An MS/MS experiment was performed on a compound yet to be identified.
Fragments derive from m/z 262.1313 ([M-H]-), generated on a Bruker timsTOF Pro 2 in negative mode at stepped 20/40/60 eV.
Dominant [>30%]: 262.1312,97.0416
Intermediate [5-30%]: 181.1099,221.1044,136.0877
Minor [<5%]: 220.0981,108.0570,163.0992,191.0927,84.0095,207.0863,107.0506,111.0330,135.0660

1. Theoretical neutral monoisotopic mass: 263.1382
2. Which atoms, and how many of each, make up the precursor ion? C12H16N5O2-
3. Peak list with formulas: 181.1099 C8H13N4O-; 163.0992 C8H11N4-; 136.0877 C7H10N3-; 108.0570 C5H6N3-; 97.0416 C4H5N2O-
4. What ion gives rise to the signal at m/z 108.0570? C5H6N3-
5. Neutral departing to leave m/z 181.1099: C4H3NO
6. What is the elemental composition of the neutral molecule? C12H17N5O2
7. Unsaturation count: 7
8. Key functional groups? amide; pyrazole
9. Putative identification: 2-[(1-ethyl-1H-pyrazol-4-yl)amino]-N-(3-methyl-1,2-oxazol-5-yl)propanamide
10. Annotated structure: n1cc(NC(C)C(=O)Nc2cc(C)no2)cn1CC
